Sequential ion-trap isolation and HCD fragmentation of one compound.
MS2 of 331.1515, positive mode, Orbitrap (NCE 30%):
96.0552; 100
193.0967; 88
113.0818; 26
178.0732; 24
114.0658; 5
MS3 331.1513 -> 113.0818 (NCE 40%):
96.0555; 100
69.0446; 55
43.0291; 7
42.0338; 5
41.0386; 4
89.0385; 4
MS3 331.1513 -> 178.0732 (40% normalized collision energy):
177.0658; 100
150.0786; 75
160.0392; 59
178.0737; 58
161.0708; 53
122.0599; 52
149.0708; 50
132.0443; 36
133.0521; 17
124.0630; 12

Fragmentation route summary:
C15H19N6O3+ -(C11H10N2O3)-> C4H9N4+
- How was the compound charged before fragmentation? [M+H]+
- Write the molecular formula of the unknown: C15H18N6O3
- Top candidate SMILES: COc1cc2c(cc1NC(=O)NCc1cnn(C)n1)NC(=O)CC2
